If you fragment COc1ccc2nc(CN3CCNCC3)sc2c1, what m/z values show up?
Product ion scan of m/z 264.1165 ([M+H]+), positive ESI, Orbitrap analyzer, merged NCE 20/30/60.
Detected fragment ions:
178.0321:100[C9H8NOS+] 99.0915:68[C5H11N2+] 264.1166:40[C13H18N3OS+] 163.0084:32[C8H5NOS+] 70.0649:21[C4H8N+] 56.0493:19[C3H6N+] 162.0006:9[C8H4NOS+] 44.0494:4[C2H6N+]
